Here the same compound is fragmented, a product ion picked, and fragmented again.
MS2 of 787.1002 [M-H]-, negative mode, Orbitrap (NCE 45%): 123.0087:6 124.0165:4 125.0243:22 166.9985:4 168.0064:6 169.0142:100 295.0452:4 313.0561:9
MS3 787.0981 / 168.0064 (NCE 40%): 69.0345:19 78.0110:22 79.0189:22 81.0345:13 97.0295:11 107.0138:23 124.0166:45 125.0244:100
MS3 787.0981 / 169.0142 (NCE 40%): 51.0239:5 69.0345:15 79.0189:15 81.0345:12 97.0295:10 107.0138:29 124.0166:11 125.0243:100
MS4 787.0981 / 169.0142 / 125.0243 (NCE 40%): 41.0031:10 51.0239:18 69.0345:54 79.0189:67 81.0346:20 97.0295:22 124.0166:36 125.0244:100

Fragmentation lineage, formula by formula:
C34H27O22-, minus C27H23O17 gives C7H4O5-
C34H27O22-, minus C27H22O17 gives C7H5O5-, minus CO2 gives C6H5O3-
Formula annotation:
C34H28O22
What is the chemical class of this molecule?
Phenylpropanoids and polyketides / Tannins
Which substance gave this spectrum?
1,3,4,6-Tetragalloylglucose
Connectivity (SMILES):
C1(OC(=O)c2cc(O)c(O)c(O)c2)OC(COC(=O)c2cc(O)c(O)c(O)c2)C(OC(=O)c2cc(O)c(O)c(O)c2)C(OC(=O)c2cc(O)c(O)c(O)c2)C1O
